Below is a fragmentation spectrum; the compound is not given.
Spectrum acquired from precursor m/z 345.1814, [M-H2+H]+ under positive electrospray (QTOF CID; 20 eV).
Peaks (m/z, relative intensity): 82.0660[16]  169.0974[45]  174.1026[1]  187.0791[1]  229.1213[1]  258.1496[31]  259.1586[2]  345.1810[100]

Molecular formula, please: C19H26N2O4
What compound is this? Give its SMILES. CCCOc1cccc(CC(=O)N2CCC(CN3CCOC3=O)C2)c1
